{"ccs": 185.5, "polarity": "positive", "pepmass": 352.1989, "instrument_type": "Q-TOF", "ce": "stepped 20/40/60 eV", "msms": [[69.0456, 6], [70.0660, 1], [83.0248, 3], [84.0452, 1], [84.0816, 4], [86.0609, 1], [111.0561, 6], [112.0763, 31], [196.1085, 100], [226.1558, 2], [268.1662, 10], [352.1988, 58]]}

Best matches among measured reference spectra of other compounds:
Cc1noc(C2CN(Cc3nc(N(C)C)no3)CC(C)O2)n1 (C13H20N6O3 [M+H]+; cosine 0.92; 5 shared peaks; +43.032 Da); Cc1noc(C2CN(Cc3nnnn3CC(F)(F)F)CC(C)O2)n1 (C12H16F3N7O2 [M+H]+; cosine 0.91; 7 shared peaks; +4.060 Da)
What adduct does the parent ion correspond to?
[M+H]+
Enter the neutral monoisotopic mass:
351.1907
Candidate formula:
C16H25N5O4
Index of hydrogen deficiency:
7
Can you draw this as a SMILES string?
CC(=O)N1CCN(C(=O)CN2CC(C)OC(c3nc(C)no3)C2)CC1
